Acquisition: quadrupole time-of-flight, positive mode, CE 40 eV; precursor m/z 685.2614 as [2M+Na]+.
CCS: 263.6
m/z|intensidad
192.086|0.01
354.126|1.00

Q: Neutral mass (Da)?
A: 331.1354
Q: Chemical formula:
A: C17H21N3O2S
